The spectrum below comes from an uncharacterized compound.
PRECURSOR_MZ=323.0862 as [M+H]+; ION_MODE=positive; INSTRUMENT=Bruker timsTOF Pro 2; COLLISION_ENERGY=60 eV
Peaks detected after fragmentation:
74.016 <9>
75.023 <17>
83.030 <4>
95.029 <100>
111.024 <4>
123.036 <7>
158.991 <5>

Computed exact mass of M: 322.0787. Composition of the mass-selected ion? C15H16FN2O3S+. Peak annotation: 158.991 C6H4FO2S+, 95.029 C6H4F+, 75.023 C6H3+. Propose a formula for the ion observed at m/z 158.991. C6H4FO2S+. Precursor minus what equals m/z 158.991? C9H12N2O. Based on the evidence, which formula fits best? C15H15FN2O3S. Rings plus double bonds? 9. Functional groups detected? amide, sulfonamide, benzene ring, aryl fluoride. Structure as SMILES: CN(CC(=O)Nc1ccccc1)S(=O)(=O)c1ccccc1F. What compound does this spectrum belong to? 2-(N-methyl-2-fluorobenzenesulfonamido)-N-phenylacetamide.
